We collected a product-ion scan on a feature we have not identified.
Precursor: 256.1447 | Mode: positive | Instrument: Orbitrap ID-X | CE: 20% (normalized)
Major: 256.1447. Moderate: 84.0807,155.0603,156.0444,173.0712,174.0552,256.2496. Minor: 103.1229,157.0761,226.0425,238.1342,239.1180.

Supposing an [M+H]+ ion, M works out to 256.1447 - 1.0073 = 255.1374 Da.
4 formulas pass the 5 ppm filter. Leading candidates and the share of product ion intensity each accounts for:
C7H19ClFN7 -0.1 ppm, 69%
C15H17N3O +1.0 ppm, 85%
C12H18FN3O2 -3.5 ppm, 23%
C7H21N5O3S +3.6 ppm, 27%
C15H17N3O accounts for m/z 238.1342 as C15H16N3+, something the runner-up C7H19ClFN7 cannot do.
With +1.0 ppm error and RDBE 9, C15H17N3O fits the fragments better than the alternatives.
My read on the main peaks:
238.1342 C15H16N3+, loss of water (H2O)
173.0712 C10H9N2O+, loss of C5H9N
156.0444 C10H6NO+, loss of C5H12N2
155.0603 C10H7N2+, loss of C5H11NO
84.0807 C5H10N+, loss of C10H8N2O; tetrahydropyridinium (piperidine type)
Substructure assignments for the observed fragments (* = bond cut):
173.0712 *NC(=O)c1cccc2cccnc12
156.0444 *C(=O)c1cccc2cccnc12
84.0807 *C1CCNCC1
The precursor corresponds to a C15H17N3O species with structure O=C(NC1CCNCC1)c1cccc2cccnc12.
